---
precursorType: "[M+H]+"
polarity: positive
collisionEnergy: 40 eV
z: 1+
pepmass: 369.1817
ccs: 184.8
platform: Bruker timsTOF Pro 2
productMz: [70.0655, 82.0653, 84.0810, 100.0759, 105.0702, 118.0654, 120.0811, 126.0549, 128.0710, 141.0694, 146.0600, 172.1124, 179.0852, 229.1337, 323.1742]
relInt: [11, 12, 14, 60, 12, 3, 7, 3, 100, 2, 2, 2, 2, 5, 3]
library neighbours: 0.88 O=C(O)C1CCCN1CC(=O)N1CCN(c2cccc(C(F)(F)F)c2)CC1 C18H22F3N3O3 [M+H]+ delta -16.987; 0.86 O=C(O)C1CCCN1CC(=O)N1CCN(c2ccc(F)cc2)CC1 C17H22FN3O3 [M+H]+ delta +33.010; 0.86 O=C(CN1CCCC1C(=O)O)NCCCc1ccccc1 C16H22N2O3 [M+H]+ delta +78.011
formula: C21H24N2O4
rdbe: 11
groups: carboxylic acid; amide; tertiary amine; benzene ring; pyrrolidine
smiles: O=C(CN1CCCC1C(=O)O)NCc1ccccc1COc1ccccc1
